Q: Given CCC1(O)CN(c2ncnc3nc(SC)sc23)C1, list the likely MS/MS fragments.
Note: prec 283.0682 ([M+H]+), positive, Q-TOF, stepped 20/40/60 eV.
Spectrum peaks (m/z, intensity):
[83.9901,2]  [111.0013,3]  [125.0045,2]  [135.9968,9]  [137.0043,4]  [163.0078,3]  [168.9767,6]  [183.9991,6]  [194.9800,60]  [196.9833,11]  [197.9815,2]  [211.0112,81]  [283.0687,100]
Ion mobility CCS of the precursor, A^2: 161.1
